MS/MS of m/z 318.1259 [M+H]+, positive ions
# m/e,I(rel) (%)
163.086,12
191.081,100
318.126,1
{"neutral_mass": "317.1198", "formula": "C16H19N3O2S", "precursor_ion": "C16H20N3O2S+", "smiles": "CC(C(=O)NCCc1cccs1)n1nc(C2CC2)ccc1=O", "instrument": "Orbitrap ID-X", "collision_energy": "15% (normalized)"}
